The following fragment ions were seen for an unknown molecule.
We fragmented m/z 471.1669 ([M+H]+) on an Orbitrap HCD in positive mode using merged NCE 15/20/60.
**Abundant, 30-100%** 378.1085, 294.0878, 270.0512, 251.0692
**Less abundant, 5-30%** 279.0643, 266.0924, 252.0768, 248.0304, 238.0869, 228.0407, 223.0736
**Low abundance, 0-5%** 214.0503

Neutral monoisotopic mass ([M+H]+): 471.1669 - 1.0073 = 470.1596 Da
Formula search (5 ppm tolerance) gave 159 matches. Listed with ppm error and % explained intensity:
C19H22N10O3S -0.2 ppm, 100%
C17H24FN8O5P +1.0 ppm, 100%
C26H22N4O5 +1.3 ppm, 100%
Parsimony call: C26H22N4O5 (+1.3 ppm, RDBE 18) beats C19H22N10O3S, which covers the fragments equally but needs more heteroatom kinds.
Subformula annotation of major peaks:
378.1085 C20H16N3O5+, loss of C6H7N
270.0512 C13H8N3O4+, loss of C13H15NO
251.0692 C16H11O3+, loss of C10H12N4O2
238.0869 C15H12NO2+, loss of C11H11N3O3
228.0407 C11H6N3O3+, loss of C15H17NO2
Parts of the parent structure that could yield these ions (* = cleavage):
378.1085 *C(=O)c1cnn2c1N=C(c1c(O)cc(C)oc1=O)CC2c1ccc(OC)cc1
270.0512 *C(=O)c1cnn2c1N=C(c1c(O)cc(C)oc1=O)CC2*
Candidate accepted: COc1ccc(C2CC(c3c(O)cc(C)oc3=O)=Nc3c(C(=O)Nc4ccccc4)cnn32)cc1, C26H22N4O5.
